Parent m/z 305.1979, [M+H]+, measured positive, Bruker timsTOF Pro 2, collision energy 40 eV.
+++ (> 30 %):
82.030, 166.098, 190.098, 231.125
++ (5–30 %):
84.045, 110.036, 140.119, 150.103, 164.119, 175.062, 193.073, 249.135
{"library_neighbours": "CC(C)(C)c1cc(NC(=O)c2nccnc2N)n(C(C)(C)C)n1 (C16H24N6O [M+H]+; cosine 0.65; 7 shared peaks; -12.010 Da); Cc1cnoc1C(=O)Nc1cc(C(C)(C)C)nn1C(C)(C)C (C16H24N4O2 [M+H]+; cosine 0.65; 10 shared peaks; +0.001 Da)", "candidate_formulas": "C16H24N4O2 (+2.3 ppm), C14H29N2O3P (-3.1 ppm), C15H29ClN2O2 (-3.7 ppm), C11H25ClN8 (+5.1 ppm), C9H21FN10O (+7.4 ppm); 12 CHNOPSFCl formulas within 10 ppm", "formula": "C16H24N4O2", "rdbe": "7", "smiles": "Cc1cc(C(=O)Nc2cc(C(C)(C)C)nn2C(C)(C)C)on1", "name": "N-(1,3-di-tert-butyl-1H-pyrazol-5-yl)-3-methyl-1,2-oxazole-5-carboxamide"}
